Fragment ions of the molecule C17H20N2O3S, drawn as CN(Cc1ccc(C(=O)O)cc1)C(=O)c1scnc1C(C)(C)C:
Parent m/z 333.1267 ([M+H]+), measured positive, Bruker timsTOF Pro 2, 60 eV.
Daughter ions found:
# Dominant [over 30%]
107.0496 [C7H7O+]; 135.0445 [C8H7O2+]
# Intermediate [5 to 30%]
77.0393 [C6H5+]; 112.0220; 126.0376 [C6H8NS+]
# Minor [up to 5%]
99.0143; 140.0537 [C7H10NS+]; 142.0713
Collision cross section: 182.4
